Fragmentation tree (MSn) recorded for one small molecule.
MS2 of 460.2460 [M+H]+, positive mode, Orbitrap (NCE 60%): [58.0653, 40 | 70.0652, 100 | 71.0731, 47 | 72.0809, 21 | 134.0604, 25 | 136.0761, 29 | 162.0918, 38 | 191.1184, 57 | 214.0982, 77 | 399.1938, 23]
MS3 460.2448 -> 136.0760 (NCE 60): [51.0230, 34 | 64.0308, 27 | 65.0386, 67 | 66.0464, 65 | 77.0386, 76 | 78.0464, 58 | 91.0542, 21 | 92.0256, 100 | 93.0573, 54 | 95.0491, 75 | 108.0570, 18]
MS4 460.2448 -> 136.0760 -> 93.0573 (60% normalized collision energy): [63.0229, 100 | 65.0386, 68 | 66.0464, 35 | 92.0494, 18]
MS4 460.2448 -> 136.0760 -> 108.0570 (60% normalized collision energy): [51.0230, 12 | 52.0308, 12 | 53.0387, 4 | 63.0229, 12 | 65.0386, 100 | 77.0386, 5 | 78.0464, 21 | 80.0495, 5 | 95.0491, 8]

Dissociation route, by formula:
C25H30N7O2+ -(C17H20N6O)-> C8H10NO+ -(C2H3O)-> C6H7N+
C25H30N7O2+ -(C17H20N6O)-> C8H10NO+ -(CH2N)-> C7H8O+
Empirical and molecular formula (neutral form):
C25H29N7O2
Likely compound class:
Diazinanes / Piperazines
State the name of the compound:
ERK5-IN-1
Report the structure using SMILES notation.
c1cc(Nc2ncc3c(n2)N(C)c2ccccc2C(=O)N3C)c(OC)cc1N1CCN(C)CC1
